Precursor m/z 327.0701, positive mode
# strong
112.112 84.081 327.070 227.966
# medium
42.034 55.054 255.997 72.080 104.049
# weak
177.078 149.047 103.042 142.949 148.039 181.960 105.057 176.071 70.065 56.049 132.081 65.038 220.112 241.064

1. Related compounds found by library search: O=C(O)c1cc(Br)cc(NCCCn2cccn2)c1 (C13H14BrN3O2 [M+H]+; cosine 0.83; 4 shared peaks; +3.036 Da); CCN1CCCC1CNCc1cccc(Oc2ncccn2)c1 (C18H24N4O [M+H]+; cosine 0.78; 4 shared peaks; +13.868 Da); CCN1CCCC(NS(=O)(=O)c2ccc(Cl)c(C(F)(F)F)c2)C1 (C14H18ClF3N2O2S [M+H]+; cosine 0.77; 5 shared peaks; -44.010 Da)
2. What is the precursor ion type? [M+H]+
3. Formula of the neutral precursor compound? C14H19BrN2O2
4. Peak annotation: 255.997 C10H11BrNO2+; 227.966 C8H7BrNO2+; 112.112 C7H14N+; 104.049 C7H6N+; 84.081 C5H10N+; 72.080 C4H10N+; 55.054 C4H7+; 42.034 C2H4N+
5. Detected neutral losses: C4H9N (pyrrolidine) to 255.997
6. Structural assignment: C1CCN(CCCNc2cc(Br)cc(C(=O)O)c2)C1
7. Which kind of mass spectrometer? Orbitrap ID-X, MSn scans merged into one pseudo-MS2
8. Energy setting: stepped or merged NCE 20/30/40/60
